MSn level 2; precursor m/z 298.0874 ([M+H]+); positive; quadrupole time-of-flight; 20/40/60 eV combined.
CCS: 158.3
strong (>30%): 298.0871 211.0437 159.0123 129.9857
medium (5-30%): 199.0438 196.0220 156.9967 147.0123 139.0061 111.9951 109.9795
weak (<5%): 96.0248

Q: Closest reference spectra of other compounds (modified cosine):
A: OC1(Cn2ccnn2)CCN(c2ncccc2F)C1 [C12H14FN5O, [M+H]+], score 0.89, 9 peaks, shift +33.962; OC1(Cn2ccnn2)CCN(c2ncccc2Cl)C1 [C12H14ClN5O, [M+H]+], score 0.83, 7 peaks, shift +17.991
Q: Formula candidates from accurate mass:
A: C12H13ClFN5O (+2.9 ppm), C20H11NO2 (+3.9 ppm), C10H17F2N3OS2 (+6.8 ppm), C11H14F3NO5 (-7.7 ppm), C9H17ClFN5OS (-8.5 ppm); 43 CHNOPSFCl formulas within 10 ppm
Q: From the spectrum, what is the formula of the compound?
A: C12H13ClFN5O
Q: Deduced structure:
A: OC1(Cn2ccnn2)CCN(c2ncc(Cl)cc2F)C1
